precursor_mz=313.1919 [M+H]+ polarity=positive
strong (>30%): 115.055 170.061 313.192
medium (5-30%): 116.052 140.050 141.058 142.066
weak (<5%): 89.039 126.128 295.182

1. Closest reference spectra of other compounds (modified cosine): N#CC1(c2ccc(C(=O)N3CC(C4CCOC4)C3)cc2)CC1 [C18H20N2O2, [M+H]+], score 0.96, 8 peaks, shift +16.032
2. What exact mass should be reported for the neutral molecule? 312.1838
3. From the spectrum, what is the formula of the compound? C19H24N2O2
4. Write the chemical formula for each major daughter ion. 170.061 C11H8NO+, 142.066 C10H8N+, 141.058 C10H7N+, 140.050 C10H6N+, 126.128 C8H16N+, 115.055 C9H7+, 89.039 C7H5+
5. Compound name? 1-{4-[3-(hydroxymethyl)-3-(propan-2-yl)pyrrolidine-1-carbonyl]phenyl}cyclopropane-1-carbonitrile
6. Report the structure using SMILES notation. CC(C)C1(CO)CCN(C(=O)c2ccc(C3(C#N)CC3)cc2)C1
7. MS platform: Bruker timsTOF Pro 2
8. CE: stepped 20/40/60 eV
9. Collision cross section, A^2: 183.7
